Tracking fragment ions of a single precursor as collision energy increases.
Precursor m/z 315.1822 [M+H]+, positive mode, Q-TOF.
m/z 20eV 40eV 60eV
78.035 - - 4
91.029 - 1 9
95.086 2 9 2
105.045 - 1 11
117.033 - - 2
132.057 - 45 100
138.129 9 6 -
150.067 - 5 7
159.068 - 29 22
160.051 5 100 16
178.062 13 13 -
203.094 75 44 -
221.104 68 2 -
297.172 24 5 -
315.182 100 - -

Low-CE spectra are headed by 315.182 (C17H23N4O2+); high-CE spectra are headed by 132.057 (C7H6N3+).
Q: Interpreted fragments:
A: 297.172 C17H21N4O+; 221.104 C10H13N4O2+; 203.094 C10H11N4O+; 160.051 C8H6N3O+; 159.068 C8H7N4+; 132.057 C7H6N3+
Q: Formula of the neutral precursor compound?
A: C17H22N4O2
Q: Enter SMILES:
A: n1cn(C)c2nccc(C(=O)N3CCOC4(CCCCC4)C3)c12
